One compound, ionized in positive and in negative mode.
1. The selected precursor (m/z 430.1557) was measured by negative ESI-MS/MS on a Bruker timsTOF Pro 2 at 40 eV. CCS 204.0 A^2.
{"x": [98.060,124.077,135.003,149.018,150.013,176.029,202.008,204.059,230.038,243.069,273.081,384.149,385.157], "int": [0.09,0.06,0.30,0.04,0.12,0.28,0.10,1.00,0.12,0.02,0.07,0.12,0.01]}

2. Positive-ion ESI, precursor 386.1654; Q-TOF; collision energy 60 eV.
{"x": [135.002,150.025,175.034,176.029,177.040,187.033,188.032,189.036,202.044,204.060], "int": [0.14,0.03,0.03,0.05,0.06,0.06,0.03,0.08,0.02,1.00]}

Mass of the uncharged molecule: 385.1575 from 430.1557 as [M+HCOO]-; 385.1581 from 386.1654 as [M+H]+.
Formula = C19H23N5O2S
Fragments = from the [M+HCOO]- precursor, 384.149 C19H22N5O2S-; 204.059 C10H10N3S-; 176.029 C8H6N3S-; 150.013 C6H4N3S-; 135.003 C6H3N2S-
Smiles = C(=O)(NC1CN(C(=O)C2CCCN2c2ncnc3sccc23)C1)C1CCC1
